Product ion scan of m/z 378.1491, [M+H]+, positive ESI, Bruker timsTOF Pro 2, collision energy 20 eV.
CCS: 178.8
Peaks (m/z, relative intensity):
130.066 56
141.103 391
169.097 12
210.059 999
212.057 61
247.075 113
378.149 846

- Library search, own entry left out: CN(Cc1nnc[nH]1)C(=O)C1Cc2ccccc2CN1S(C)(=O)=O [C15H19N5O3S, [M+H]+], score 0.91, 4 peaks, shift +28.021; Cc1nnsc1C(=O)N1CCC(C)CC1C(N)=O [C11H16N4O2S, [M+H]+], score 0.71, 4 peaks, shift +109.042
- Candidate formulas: C18H23N3O4S (+2.4 ppm), C16H25FNO6P (+3.9 ppm), C10H19F4N7O4 (-4.4 ppm), C15H24F5NO2S (-7.9 ppm); 97 CHNOPSFCl formulas within 10 ppm
- Which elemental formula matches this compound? C18H23N3O4S
- Determine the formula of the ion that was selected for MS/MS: C18H24N3O4S+
- Functional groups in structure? amide, lactam, sulfonamide, benzene ring, piperazine
- Identify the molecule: 2-(2-methanesulfonyl-1,2,3,4-tetrahydroisoquinoline-3-carbonyl)-octahydropyrrolo[1,2-a]pyrazin-6-one
- What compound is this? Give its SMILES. CS(=O)(=O)N1Cc2ccccc2CC1C(=O)N1CCN2C(=O)CCC2C1
